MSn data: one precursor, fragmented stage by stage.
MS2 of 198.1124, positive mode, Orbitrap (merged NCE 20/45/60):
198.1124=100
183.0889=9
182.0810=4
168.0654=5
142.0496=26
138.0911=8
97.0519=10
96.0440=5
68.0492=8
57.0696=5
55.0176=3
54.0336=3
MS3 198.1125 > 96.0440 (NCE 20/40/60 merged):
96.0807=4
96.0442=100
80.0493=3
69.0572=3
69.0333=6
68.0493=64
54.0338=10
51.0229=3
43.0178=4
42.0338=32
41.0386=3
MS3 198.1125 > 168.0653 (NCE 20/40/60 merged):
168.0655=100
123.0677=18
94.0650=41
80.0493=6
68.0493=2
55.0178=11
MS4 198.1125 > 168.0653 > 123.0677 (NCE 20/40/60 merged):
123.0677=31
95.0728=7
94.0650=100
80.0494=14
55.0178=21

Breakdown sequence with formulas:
C10H16NO3+ -(C5H10O2)-> C5H6NO+
C10H16NO3+ -(C2H6)-> C8H10NO3+ -(CHO2)-> C7H9NO+
{"adduct": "[M+H]+", "formula": "C10H15NO3", "smiles": "OC(=O)Cc1oc(C(C)(C)C)nc1C"}
